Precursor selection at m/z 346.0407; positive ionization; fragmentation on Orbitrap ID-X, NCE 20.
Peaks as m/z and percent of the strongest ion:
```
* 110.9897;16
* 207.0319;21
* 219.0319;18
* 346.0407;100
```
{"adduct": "[M+H]+", "candidate_formulas": "C6H16Cl2F2N5O3P (-0.5 ppm), C8H16ClN5O4S2 (+0.6 ppm), C16H12ClN3O2S (-1.3 ppm), C10H11ClF3N3O5 (-1.5 ppm), C9H15Cl2FN5O2P (+2.8 ppm); 55 CHNOPSFCl formulas within 5 ppm", "formula": "C16H12ClN3O2S", "smiles": "O=C(c1ccsc1)N1CCc2nc3ccc(Cl)cn3c(=O)c2C1"}
